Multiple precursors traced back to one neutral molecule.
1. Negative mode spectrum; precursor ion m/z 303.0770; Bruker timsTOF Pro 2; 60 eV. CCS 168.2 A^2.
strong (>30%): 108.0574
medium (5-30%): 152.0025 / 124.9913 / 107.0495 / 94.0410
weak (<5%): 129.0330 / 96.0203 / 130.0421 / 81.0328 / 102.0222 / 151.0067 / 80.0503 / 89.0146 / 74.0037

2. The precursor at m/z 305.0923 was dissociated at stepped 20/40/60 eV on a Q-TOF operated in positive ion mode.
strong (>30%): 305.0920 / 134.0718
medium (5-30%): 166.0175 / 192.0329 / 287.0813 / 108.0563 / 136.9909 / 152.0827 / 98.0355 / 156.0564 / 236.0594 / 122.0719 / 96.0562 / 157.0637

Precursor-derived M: 304.0843 from 303.0770 as [M-H]-, 304.0850 from 305.0923 as [M+H]+.
FORMULA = C13H13ClN6O
FRAGMENTS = from the [M-H]- precursor, 152.0025 C6H3ClN3-, 124.9913 C5H2ClN2-, 108.0574 C5H6N3-, 96.0203 C3H2N3O-, 94.0410 C4H4N3-
SMILES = N#Cc1nc(NCC2CCC(c3ncn[nH]3)O2)ccc1Cl
